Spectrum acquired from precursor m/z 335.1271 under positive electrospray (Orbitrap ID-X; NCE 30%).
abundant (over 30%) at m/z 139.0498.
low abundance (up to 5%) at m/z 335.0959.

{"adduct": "[M+H]+", "candidate_formulas": "C8H21Cl2FN8O (-0.4 ppm), C16H19ClN4O2 (+0.5 ppm), C8H17F3N6O5 (-4.3 ppm); 38 CHNOPSFCl formulas within 5 ppm", "formula": "C16H19ClN4O2", "smiles": "COc1nn(C)cc1C(=O)N1CCN(c2ccccc2Cl)CC1"}
